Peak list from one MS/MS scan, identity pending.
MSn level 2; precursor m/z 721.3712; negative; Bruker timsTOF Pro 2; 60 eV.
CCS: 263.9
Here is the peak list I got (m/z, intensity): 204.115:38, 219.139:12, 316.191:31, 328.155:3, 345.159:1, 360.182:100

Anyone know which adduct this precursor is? [2M-H]-. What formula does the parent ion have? C40H53N2O10-. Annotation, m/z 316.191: C19H26NO3-. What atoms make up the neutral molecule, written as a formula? C20H27NO5. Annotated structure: COc1ccc(C2(C(=O)N3CCC(C(=O)O)C3)CCCCC2)cc1OC.
